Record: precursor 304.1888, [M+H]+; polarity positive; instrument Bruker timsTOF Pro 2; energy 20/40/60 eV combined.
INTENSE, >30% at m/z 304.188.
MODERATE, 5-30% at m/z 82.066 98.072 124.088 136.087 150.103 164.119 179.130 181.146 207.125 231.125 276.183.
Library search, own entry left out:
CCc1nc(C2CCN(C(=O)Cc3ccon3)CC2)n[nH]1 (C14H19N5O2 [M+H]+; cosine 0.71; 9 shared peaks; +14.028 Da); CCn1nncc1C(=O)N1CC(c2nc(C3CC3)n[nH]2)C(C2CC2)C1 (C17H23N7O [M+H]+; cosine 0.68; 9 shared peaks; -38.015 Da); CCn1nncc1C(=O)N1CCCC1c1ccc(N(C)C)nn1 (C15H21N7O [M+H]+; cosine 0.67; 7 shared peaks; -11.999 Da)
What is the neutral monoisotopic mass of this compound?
303.1808
What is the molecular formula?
C14H21N7O
Enter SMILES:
CCc1nc(C2CCN(C(=O)c3cnnn3CC)CC2)n[nH]1
